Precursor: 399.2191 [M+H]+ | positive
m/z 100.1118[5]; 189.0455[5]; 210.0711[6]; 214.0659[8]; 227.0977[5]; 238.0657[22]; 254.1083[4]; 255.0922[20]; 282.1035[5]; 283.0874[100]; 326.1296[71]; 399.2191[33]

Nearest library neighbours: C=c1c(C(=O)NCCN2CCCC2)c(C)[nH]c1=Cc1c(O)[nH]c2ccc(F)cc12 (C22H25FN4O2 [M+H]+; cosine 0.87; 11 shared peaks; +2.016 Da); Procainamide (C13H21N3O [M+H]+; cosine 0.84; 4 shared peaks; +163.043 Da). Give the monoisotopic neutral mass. 398.2118. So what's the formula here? C22H27FN4O2. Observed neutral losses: C4H11N (diethylamine) to 326.1296. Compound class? Indolines. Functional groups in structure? amide, lactam, tertiary amine, benzene ring, aryl fluoride. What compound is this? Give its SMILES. CCN(CC)CCNC(=O)c1c(C)[nH]c(C=C2C(=O)Nc3ccc(F)cc32)c1C. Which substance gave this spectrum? Sunitinib. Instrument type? Orbitrap ID-X. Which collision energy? stepped or merged NCE 20/30/60.
